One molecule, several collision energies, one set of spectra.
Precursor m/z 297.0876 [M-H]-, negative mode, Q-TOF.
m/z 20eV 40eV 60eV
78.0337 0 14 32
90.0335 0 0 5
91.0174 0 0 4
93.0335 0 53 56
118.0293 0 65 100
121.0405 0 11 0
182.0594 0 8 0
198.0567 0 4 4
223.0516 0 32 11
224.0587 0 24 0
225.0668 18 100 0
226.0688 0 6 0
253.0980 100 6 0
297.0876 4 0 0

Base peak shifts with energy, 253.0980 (C15H13N2O2-) first, then 118.0293 (C7H4NO-) at the top of the ramp.
Write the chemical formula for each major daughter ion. 253.0980 C15H13N2O2-; 225.0668 C13H9N2O2-; 224.0587 C13H8N2O2-; 223.0516 C13H7N2O2-; 121.0405 C6H5N2O-; 118.0293 C7H4NO-; 93.0335 C6H5O-; 78.0337 C5H4N-. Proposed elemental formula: C16H14N2O4. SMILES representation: O=C(NC1CCOc2ccccc21)c1ccc(C(=O)O)nc1.
